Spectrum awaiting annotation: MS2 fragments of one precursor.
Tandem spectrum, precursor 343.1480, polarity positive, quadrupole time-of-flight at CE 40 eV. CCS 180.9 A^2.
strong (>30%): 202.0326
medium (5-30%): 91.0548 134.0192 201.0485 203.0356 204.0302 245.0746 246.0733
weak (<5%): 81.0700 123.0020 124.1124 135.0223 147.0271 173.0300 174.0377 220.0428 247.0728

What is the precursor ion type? [M+H]+. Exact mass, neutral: 342.1402. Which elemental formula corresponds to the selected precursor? C19H23N2O2S+. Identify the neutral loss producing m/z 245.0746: C6H10O. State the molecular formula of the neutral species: C19H22N2O2S. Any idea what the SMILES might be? O=C(c1csc(Cc2ccccc2)n1)N1CCOC2CCCCC21.
